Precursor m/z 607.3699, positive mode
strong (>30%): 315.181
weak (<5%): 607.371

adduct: [2M+Na]+
formula: C15H24N4O2
rdbe: 6
instrument: Bruker timsTOF Pro 2
collision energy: 20 eV
ccs: 233.1
